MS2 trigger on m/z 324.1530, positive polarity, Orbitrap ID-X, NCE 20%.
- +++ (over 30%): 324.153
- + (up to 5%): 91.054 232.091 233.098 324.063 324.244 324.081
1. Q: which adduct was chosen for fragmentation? [M+H]+
2. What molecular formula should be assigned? C19H21N3S
3. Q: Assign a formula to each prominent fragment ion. 91.054 C7H7+
4. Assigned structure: CCN(Cc1ccccc1)c1ncnc2sc3c(c12)CCCC3
